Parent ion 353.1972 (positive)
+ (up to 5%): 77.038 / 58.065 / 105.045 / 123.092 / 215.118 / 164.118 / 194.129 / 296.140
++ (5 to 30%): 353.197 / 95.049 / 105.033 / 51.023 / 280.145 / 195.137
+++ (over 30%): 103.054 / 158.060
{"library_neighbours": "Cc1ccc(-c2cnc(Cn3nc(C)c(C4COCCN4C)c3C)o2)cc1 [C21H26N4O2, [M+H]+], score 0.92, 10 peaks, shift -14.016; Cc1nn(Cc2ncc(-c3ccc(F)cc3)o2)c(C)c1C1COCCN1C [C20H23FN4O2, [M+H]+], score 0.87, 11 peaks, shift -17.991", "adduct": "[M+H]+", "neutral_mass": "352.1899", "formula": "C20H24N4O2", "fragments": "280.145 C17H18N3O+; 158.060 C10H8NO+; 77.038 C6H5+; 58.065 C3H8N+; 51.023 C4H3+", "diagnostic_ions": "77.038 = phenyl", "smiles": "Cc1nn(Cc2ncc(-c3ccccc3)o2)c(C)c1C1COCCN1C", "instrument": "Orbitrap ID-X, MSn scans merged into one pseudo-MS2", "collision_energy": "NCE 20/30/40/60 merged"}
